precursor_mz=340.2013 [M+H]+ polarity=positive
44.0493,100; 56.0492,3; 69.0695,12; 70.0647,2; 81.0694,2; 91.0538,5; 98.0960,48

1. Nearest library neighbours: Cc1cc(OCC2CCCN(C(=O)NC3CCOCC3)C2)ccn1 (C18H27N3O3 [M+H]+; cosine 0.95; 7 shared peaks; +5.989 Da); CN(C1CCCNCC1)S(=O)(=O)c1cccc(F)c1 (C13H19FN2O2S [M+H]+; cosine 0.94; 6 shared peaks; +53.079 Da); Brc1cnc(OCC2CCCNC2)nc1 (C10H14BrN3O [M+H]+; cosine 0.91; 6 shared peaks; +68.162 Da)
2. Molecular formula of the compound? C20H25N3O2
3. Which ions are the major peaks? 98.0960 C6H12N+; 69.0695 C5H9+; 44.0493 C2H6N+
4. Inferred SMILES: Cc1cccc(OCC2CCCN(C(=O)NCc3ccccc3)C2)n1
5. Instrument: Orbitrap ID-X
6. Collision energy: NCE 60
